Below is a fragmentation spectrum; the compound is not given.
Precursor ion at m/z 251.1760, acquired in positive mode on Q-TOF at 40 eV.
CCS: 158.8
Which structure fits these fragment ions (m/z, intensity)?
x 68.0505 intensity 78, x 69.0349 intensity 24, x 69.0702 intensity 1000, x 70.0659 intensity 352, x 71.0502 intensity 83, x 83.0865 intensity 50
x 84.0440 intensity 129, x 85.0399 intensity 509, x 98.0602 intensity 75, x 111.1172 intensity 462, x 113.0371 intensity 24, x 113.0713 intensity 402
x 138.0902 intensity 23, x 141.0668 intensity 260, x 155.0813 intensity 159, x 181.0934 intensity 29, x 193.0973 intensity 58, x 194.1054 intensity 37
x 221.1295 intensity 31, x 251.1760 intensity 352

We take [M+H-NH3]+, so the intact neutral weighs 251.1760 + 16.0193 = 267.1953 Da.
10 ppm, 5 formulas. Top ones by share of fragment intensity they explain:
C7H25N9S -0.3 ppm, 50%
C11H26FN3O3 -2.0 ppm, 59%
C14H25N3O2 +2.2 ppm, 97%
C9H26ClN7 +5.4 ppm, 57%
C7H22FN9O +8.0 ppm, 79%
The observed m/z 111.1172 matches C8H15+, which is contained in C14H25N3O2 and absent from C7H22FN9O.
Note: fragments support C14H25N3O2 best. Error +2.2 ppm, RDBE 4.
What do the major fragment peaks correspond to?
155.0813 C7H11N2O2+, loss of C7H12
141.0668 C6H9N2O2+, loss of C8H14
113.0713 C5H9N2O+, loss of C9H14O
111.1172 C8H15+, loss of C6H8N2O2
85.0399 C3H5N2O+, loss of C11H18O
84.0440 C4H6NO+, loss of C10H17NO
71.0502 C4H7O+, loss of C10H16N2O
70.0659 C4H8N+, loss of C10H15NO2; pyrrolinium (proline/pyrrolidine immonium)
69.0702 C5H9+, loss of C9H14N2O2
Parts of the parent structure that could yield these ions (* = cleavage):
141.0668 *C(=O)NC1CCN(C(*)=O)C1
113.0713 *C1CCN(C(N)=O)C1
111.1172 *C1(C)CCCCCC1
70.0659 *C1CCN(*)C1
Pretty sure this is N1(C(N)=O)CCC(NC(=O)C2(C)CCCCCC2)C1 - formula checks out as C14H25N3O2.
